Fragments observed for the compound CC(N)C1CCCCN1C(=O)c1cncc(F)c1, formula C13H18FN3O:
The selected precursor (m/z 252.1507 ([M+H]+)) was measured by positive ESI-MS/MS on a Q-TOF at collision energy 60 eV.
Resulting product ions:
Low [≤ 5 %] | 82.066 77.039 93.070
Mid [5–30 %] | 76.019 84.081 112.113 124.020 96.082 75.011 95.086
High [> 30 %] | 96.025
Collision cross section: 160.0
